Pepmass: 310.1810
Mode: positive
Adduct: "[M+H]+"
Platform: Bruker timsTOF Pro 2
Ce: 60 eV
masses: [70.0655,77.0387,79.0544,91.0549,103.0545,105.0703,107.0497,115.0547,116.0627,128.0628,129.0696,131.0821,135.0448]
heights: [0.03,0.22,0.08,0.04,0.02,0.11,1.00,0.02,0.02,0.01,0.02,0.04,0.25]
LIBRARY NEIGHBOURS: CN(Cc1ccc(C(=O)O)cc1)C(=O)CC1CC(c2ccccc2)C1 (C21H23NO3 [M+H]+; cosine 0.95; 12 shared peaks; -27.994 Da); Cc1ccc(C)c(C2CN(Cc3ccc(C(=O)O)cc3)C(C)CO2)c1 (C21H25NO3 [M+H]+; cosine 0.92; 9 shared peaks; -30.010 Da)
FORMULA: C20H23NO2
FRAGMENTS: 135.0448 C8H7O2+, 107.0497 C7H7O+, 105.0703 C8H9+, 91.0549 C7H7+, 79.0544 C6H7+, 77.0387 C6H5+
DIAGNOSTIC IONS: 91.0549 = benzyl/tropylium; 77.0387 = phenyl; 70.0655 = pyrrolinium (proline/pyrrolidine immonium)
GROUPS: carboxylic acid, tertiary amine, benzene ring, pyrrolidine
SMILES: Cc1ccc(CC2CCCN2Cc2ccc(C(=O)O)cc2)cc1
